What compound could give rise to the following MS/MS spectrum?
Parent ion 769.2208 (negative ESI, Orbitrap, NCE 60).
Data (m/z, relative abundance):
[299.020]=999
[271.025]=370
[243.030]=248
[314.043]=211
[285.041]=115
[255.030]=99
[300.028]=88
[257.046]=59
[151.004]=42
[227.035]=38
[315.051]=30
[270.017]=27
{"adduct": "[M-H]-", "neutral_mass": "770.2269", "precursor_ion": "C34H41O20-", "fragments": "314.043 C16H10O7-, 299.020 C15H7O7-, 285.041 C15H9O6-, 271.025 C14H7O6-, 255.030 C14H7O5-", "diagnostic_ions": "151.004 = flavonoid A-ring RDA ion (1,3A-)", "formula": "C34H42O20", "rdbe": "14", "class": "Flavonoid glycosides", "np_class": "Shikimates and Phenylpropanoids; Flavonoids", "groups": "phenol; alcohol; methoxy; glycoside; benzene ring", "name": "Typhaneoside", "smiles": "COc1cc(-c2oc3cc(O)cc(O)c3c(=O)c2OC2OC(COC3OC(C)C(O)C(O)C3O)C(O)C(O)C2OC2OC(C)C(O)C(O)C2O)ccc1O"}
